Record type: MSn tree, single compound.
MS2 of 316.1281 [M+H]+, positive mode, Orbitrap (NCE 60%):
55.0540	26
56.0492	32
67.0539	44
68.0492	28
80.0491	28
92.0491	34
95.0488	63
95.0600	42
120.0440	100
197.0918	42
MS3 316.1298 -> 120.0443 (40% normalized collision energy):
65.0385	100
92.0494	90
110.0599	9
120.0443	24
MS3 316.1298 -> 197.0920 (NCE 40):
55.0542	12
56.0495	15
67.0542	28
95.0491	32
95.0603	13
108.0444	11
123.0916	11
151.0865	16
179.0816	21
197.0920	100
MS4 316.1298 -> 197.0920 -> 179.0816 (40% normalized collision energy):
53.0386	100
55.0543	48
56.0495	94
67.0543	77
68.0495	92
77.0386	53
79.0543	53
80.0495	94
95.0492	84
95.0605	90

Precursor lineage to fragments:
C16H18N3O4+ -(C9H12N2O3)-> C7H6NO+
Identify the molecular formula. C16H17N3O4
Can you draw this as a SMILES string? CCc1n[nH]c(=O)c(C(=O)Nc2ccc(C(=O)O)cc2)c1CC
